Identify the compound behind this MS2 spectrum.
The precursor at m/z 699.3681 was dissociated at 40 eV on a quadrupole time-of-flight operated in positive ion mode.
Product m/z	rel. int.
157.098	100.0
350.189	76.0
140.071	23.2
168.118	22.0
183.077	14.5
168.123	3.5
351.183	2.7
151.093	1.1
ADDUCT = [2M+H]+
FORMULA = C18H24FN3O3
NAME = 3-[3-(2,5-dioxopyrrolidin-1-yl)propyl]-1-[2-(2-fluorophenyl)-2-methylpropyl]urea
SMILES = CC(C)(CNC(=O)NCCCN1C(=O)CCC1=O)c1ccccc1F
